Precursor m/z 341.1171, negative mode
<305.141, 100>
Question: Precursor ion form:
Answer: [M+Cl]-
Question: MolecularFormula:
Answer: C18H18N4O
Question: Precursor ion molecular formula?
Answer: C18H18ClN4O-
Question: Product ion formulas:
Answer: 305.141 C18H17N4O-
Question: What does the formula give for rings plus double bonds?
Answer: 12
Question: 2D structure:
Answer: Cc1ccc(C)c(C(=O)Nc2ccc(-n3ccnc3C)nc2)c1
Question: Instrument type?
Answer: Orbitrap ID-X
Question: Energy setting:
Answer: NCE 15%
